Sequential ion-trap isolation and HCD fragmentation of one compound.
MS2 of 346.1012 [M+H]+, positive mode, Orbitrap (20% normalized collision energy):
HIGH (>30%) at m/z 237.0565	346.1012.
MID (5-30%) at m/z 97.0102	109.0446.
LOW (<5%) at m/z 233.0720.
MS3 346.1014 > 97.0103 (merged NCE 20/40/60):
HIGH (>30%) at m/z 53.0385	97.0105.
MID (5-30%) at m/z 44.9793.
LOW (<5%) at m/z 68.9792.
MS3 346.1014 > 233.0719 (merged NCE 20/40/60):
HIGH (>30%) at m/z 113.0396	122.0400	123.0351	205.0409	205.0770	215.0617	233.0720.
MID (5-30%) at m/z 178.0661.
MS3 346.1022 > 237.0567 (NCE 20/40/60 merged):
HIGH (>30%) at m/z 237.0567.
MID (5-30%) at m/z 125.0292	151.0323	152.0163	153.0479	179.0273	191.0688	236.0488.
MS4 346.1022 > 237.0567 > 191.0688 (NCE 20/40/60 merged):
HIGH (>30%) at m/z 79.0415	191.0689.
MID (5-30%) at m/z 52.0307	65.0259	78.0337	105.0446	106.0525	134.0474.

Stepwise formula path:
C17H17FN3O2S+ -(C7H6F)-> C10H11N3O2S+ -(CH2S)-> C9H9N3O2+
Molecular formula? C17H16FN3O2S. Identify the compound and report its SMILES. Cc1cnc2c(c1SCc1ccccc1F)c(=O)n(C)c(=O)n2C.
